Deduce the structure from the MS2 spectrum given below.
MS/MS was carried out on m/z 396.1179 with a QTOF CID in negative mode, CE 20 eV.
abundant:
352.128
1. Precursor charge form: [M-H]-
2. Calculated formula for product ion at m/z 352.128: C17H17F3N3O2-
3. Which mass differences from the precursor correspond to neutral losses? CO2 (carbon dioxide) to 352.128
4. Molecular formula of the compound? C18H18F3N3O4
5. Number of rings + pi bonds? 10
6. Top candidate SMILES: COCC(NC(=O)c1ccc(-n2ncc(C(=O)O)c2C(F)(F)F)cc1)C1CC1
7. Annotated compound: 1-{4-[(1-cyclopropyl-2-methoxyethyl)carbamoyl]phenyl}-5-(trifluoromethyl)-1H-pyrazole-4-carboxylic acid
